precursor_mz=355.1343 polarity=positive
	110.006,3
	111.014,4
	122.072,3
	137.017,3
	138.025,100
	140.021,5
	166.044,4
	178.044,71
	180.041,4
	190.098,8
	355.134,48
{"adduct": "[M+H]+", "candidate_formulas": "C17H18N6OS (+2.1 ppm), C18H20F2O5 (-2.4 ppm), C13H18N6O6 (-5.0 ppm), C15H24ClFO6 (+7.0 ppm), C15H28Cl2N2OS (-8.2 ppm); 87 CHNOPSFCl formulas within 10 ppm", "formula": "C17H18N6OS", "fragments": "190.098 C10H12N3O+, 178.044 C8H8N3S+, 166.044 C7H8N3S+", "groups": "lactam; pyridine; pyrazole; thiazole", "smiles": "Cn1cc(-c2csc(CNc3ccc(N4CCCC4=O)cn3)n2)cn1", "instrument": "Bruker timsTOF Pro 2", "collision_energy": "20/40/60 eV combined", "ccs": "185.4"}
